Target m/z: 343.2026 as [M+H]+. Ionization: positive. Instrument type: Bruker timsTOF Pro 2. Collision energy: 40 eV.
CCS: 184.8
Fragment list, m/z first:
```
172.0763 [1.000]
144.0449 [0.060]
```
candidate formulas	C20H26N2O3 (+2.9 ppm), C16H32ClFO4 (-5.8 ppm), C13H31FN4OS2 (+8.7 ppm); 39 CHNOPSFCl formulas within 10 ppm
formula	C20H26N2O3
fragments	172.0763 C11H10NO+; 144.0449 C9H6NO+
smiles	c12ccccc1n(CC)cc2C(=O)N1CCCC1C1COCCC1O
name	3-[1-(1-ethyl-1H-indole-3-carbonyl)pyrrolidin-2-yl]oxan-4-ol
